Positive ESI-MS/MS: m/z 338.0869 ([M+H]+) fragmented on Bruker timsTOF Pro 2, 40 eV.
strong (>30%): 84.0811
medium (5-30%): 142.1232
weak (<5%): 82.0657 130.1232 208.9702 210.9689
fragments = 142.1232 C8H16NO+, 84.0811 C5H10N+
formula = C15H20BrN3O
groups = alcohol; tertiary amine; benzene ring; pyrrolidine; imidazole; aryl bromide
smiles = C1(CC(C)O)CCCN1Cc1nc2cc(Br)ccc2[nH]1
